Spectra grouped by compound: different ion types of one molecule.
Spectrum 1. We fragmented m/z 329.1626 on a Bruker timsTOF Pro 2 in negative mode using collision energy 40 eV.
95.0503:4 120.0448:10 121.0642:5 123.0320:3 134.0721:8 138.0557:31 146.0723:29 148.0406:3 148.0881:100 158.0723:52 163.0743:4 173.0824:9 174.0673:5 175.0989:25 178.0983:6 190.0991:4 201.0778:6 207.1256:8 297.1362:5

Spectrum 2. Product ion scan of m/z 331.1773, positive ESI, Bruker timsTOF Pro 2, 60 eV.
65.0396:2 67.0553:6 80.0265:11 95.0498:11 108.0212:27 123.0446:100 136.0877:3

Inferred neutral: 330.1699 from 329.1626 as [M-H]-, 330.1700 from 331.1773 as [M+H]+
Top-ranked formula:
C17H22N4O3
Fragment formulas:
from the [M-H]- precursor, 175.0989 C9H11N4-, 158.0723 C9H8N3-, 148.0881 C8H10N3-, 146.0723 C8H8N3-, 138.0557 C7H8NO2-
Tentative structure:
CCc1occc1C(=O)N1CC(OC)CC1c1nc(C2CC2)n[nH]1
